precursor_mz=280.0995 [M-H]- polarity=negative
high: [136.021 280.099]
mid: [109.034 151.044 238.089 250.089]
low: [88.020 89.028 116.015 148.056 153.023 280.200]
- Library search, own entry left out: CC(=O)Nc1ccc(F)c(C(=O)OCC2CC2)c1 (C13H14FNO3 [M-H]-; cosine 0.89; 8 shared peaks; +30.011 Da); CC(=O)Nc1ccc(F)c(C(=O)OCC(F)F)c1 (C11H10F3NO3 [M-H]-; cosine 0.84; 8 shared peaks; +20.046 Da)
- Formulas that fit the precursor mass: C14H16FNO4 (+1.6 ppm), C11H21Cl2N3O (+2.2 ppm), C12H18F3NOS (+2.3 ppm), C12H16ClN5O (+8.7 ppm); 25 CHNOPSFCl formulas within 10 ppm
- Molecular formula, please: C14H16FNO4
- Write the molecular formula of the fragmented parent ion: C14H15FNO4-
- Annotate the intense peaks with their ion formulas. 151.044 C8H6FNO-, 136.021 C7H3FNO-, 109.034 C6H4FN-
- Structure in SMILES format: CC(=O)Nc1ccc(F)c(C(=O)OCC2(C)COC2)c1
- MS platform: Bruker timsTOF Pro 2
- Energy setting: stepped 20/40/60 eV
- Collision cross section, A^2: 167.8
